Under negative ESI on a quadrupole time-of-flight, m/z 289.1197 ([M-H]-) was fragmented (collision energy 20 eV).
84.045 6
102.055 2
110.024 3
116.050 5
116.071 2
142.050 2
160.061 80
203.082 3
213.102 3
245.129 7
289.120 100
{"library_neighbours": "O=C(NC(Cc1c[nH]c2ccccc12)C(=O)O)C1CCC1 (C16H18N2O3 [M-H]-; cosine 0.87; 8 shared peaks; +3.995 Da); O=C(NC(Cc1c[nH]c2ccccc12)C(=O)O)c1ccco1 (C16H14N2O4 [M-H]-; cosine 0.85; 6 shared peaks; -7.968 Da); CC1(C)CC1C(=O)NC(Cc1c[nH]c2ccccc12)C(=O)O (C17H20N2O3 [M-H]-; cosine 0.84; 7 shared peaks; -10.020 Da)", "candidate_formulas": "C15H18N2O4 (+1.1 ppm), C13H20F2N2OS (+1.8 ppm), C11H22F3O3P (+3.8 ppm), C15H21ClF2O (+7.2 ppm); 28 CHNOPSFCl formulas within 10 ppm", "formula": "C15H18N2O4", "fragments": "245.129 C14H17N2O2-, 160.061 C6H10NO4-, 84.045 C4H6NO-", "smiles": "COC(C)C(=O)NC(Cc1c[nH]c2ccccc12)C(=O)O"}
